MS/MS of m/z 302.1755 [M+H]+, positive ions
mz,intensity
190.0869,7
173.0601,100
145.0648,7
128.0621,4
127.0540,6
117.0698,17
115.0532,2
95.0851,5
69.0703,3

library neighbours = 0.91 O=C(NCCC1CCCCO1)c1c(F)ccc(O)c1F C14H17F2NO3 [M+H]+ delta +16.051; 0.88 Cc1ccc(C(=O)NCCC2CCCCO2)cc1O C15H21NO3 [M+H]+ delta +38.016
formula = C18H23NO3
fragments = 190.0869 C11H12NO2+, 173.0601 C11H9O2+, 145.0648 C10H9O+, 127.0540 C10H7+, 117.0698 C9H9+
smiles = CCc1c(C(=O)NC2CCOC(C)(C)C2)oc2ccccc12
instrument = Bruker timsTOF Pro 2
collision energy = 40 eV
ccs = 171.6
